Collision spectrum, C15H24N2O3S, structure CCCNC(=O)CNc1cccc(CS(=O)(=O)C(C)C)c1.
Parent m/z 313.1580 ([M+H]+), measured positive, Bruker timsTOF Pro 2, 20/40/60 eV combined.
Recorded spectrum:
HIGH, >30%	119.073 [C8H9N+], 120.081 [C8H10N+], 205.134 [C12H17N2O+]
MID, 5-30%	89.039 [C7H5+], 90.047 [C7H6+], 91.054 [C7H7+], 118.066 [C8H8N+], 226.090 [C11H16NO2S+], 313.159 [C15H25N2O3S+]
